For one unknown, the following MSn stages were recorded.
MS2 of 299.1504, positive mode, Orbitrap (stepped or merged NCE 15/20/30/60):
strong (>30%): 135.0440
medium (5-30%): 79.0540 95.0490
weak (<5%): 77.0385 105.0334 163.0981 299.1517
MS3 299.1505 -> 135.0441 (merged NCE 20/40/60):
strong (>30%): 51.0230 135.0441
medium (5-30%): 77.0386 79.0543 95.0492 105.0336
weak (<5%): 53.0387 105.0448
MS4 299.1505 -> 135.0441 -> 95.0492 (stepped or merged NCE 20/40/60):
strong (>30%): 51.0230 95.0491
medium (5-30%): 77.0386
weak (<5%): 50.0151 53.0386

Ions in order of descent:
C16H19N4O2+ -(C8H12N4)-> C8H7O2+ -(C2O)-> C6H7O+
How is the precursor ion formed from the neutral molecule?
[M+H]+
Formula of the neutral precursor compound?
C16H18N4O2
What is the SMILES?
C1CN(c2ncccn2)CCN1Cc1ccc2c(c1)OCO2
Putative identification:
piribedil
